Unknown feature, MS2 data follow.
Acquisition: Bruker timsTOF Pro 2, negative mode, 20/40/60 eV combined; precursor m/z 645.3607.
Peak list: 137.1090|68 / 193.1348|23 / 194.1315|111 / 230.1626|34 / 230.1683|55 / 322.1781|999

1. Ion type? [2M-H]-
2. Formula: C16H25N3O4
3. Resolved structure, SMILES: Cc1cc(C(=O)N(CC(=O)O)C2CCOCC2)nn1C(C)(C)C
4. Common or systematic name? 2-[1-(1-tert-butyl-5-methyl-1H-pyrazol-3-yl)-N-(oxan-4-yl)formamido]acetic acid
